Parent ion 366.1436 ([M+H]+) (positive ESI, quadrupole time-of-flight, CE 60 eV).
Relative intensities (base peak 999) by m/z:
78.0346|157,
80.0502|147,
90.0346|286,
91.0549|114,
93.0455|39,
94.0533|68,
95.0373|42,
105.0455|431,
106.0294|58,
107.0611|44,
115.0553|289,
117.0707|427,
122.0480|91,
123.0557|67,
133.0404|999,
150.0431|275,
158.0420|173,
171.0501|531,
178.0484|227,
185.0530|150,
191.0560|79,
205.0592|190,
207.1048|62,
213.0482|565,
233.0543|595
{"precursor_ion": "C18H19F3N3O2+", "fragments": "233.0543 C9H8F3N2O2+, 213.0482 C9H7F2N2O2+, 205.0592 C8H8F3N2O+, 191.0560 C8H8F3NO+, 178.0484 C7H7F3NO+, 150.0431 C7H6N2O2+, 123.0557 C6H7N2O+, 122.0480 C6H6N2O+", "formula": "C18H18F3N3O2", "rdbe": "10", "smiles": "O=C(NCc1ccnc(OCC(F)(F)F)c1)NC1Cc2ccccc2C1"}
